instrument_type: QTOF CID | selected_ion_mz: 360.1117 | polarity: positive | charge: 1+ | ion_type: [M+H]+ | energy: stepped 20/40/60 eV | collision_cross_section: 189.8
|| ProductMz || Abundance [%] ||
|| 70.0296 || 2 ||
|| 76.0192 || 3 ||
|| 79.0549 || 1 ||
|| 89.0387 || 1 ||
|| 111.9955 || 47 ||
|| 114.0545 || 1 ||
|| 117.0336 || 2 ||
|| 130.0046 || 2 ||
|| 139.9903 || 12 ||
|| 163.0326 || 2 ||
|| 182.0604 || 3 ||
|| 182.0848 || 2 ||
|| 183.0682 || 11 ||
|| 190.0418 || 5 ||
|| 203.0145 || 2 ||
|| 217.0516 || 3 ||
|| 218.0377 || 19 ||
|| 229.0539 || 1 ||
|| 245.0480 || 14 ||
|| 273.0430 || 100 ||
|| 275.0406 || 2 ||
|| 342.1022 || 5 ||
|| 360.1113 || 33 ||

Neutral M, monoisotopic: 359.1037. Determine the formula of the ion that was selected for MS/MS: C18H19ClN3O3+. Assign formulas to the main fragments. 342.1022 C18H17ClN3O2+, 273.0430 C14H10ClN2O2+, 245.0480 C13H10ClN2O+, 139.9903 C6H3ClNO+, 111.9955 C5H3ClN+, 76.0192 C5H2N+. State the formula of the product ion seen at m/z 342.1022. C18H17ClN3O2+. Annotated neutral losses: H2O (water) to 342.1022; C4H9NO (morpholine) to 273.0430. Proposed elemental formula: C18H18ClN3O3. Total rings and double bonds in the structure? 11. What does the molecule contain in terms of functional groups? amide, benzene ring, pyridine, morpholine, aryl chloride. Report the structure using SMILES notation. Cc1ccc(NC(=O)c2ccc(Cl)cn2)cc1C(=O)N1CCOCC1.
